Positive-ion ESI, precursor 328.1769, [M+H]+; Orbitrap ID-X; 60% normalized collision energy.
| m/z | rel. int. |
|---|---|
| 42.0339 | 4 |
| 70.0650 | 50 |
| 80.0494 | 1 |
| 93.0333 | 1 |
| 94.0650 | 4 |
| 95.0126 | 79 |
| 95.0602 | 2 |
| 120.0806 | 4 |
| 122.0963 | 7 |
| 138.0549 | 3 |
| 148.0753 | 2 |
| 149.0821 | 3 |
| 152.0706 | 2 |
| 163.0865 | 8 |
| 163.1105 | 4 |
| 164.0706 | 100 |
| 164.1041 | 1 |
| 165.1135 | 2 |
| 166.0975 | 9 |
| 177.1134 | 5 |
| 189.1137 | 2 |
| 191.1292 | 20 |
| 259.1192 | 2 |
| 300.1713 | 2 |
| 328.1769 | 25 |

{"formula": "C17H21N5O2", "smiles": "O=C(c1ccco1)N1CCN(c2cnnc(N3CCCC3)c2)CC1"}
